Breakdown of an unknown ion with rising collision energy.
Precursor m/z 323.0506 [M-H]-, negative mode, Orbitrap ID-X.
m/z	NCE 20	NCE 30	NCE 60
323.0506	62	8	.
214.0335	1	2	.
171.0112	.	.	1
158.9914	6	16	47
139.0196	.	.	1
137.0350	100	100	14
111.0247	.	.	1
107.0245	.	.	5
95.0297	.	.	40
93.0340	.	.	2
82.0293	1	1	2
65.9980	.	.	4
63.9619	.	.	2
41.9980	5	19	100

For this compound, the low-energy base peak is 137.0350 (C6H5N2O2-) and the high-energy base peak is 41.9980 (CNO-).
Which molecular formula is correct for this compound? C14H13FN2O4S
Annotated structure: Cc1cc(C(=O)N2CC(S(=O)(=O)c3ccc(F)cc3)C2)no1
